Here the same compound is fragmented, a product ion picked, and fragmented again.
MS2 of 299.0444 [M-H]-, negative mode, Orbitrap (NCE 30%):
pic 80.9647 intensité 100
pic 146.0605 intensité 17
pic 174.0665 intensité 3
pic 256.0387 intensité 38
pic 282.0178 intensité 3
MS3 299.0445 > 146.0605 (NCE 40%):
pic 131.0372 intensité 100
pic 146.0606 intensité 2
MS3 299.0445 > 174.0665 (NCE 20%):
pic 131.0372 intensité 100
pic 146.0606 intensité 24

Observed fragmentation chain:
C10H11N4O5S- -(CH3N3O4S)-> C9H8NO-
C10H11N4O5S- -(CH3NO4S)-> C9H8N3O-
Formula	C10H12N4O5S
Class	Organoheterocyclic compounds > Indoles and derivatives
Name	Carbazochrome sulfonic acid
Smiles	CN1c2cc(O)c(N=NC(N)=O)cc2CC1S(=O)(=O)O
